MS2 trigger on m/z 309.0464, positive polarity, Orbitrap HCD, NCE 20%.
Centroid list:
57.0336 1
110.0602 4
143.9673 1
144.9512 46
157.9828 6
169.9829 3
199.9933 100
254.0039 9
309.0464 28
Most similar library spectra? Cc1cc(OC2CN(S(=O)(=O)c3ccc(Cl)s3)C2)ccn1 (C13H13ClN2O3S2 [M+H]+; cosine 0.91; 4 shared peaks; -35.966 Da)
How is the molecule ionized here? [M+H]+
Molecule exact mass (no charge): 308.0386
Which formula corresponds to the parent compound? C14H13ClN2O2S
Which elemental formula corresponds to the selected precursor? C14H14ClN2O2S+
Structure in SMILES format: c1(Cl)ccc(C(=O)N2CC(Oc3ccnc(C)c3)C2)s1
Annotated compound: 4-{[1-(5-chlorothiophene-2-carbonyl)azetidin-3-yl]oxy}-2-methylpyridine
